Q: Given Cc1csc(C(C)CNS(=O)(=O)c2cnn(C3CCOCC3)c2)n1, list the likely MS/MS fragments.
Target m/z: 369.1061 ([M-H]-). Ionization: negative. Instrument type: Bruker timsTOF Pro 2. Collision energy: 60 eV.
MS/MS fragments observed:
strong (>30%): 111.0152 [C5H5NS-] 126.0387 [C6H8NS-]
medium (5-30%): 77.9646 [NO2S-] 96.9986 110.0048 124.0212 [C6H6NS-] 124.0248 151.0874 [C8H11N2O-]
weak (<5%): 93.0435 93.0473 [C5H5N2-] 97.0026 117.9832
